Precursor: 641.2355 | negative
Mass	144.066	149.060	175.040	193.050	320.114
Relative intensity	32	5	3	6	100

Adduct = [2M-H]-
Neutral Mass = 321.1212
Formula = C16H19NO6
Fragments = 320.114 C16H18NO6-, 193.050 C10H9O4-, 149.060 C9H9O2-, 144.066 C6H10NO3-
Smiles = O=C(O)CC1CN(C(=O)Cc2ccc3c(c2)OCCO3)CCO1
Name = 2-{4-[2-(2,3-dihydro-1,4-benzodioxin-6-yl)acetyl]morpholin-2-yl}acetic acid
Instrument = Bruker timsTOF Pro 2
Collision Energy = stepped 20/40/60 eV
Ccs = 236.8
